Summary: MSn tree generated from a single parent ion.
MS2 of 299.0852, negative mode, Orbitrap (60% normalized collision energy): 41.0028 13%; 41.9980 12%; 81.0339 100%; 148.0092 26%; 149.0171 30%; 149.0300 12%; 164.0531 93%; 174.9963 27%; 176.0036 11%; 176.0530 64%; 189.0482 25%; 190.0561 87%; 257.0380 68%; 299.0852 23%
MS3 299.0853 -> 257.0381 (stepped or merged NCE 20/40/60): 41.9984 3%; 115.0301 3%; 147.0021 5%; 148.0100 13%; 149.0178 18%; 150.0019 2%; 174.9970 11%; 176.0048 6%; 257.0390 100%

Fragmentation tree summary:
C16H15N2O2S- -(C3H6)-> C13H9N2O2S-
- How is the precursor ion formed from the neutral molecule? [M-H]-
- Top-ranked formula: C16H16N2O2S
- Please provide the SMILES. Cc1ccc(C(=O)Nc2sc3c(c2C#N)CCC(C)C3)o1
